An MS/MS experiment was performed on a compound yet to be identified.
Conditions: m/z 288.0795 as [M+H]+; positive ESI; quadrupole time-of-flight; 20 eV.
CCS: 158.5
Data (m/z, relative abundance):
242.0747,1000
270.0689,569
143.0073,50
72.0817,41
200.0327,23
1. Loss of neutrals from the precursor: H2O (water) to 270.0689; CH2O2 (formic acid (or H2O + CO)) to 242.0747
2. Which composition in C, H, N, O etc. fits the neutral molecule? C13H15ClFNO3
3. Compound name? 3-[2-(2-chloro-6-fluorophenyl)acetamido]-2,2-dimethylpropanoic acid
4. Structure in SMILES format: CC(C)(CNC(=O)Cc1c(F)cccc1Cl)C(=O)O
